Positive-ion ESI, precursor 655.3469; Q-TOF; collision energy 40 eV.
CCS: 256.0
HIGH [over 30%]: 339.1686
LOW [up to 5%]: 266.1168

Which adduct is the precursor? [2M+Na]+. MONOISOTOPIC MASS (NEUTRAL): 316.1787. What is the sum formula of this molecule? C18H24N2O3. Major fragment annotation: 339.1686 C18H24N2NaO3+. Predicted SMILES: CNC(=O)CC1(O)CCCN(C(=O)c2ccc3c(c2)CCC3)C1.
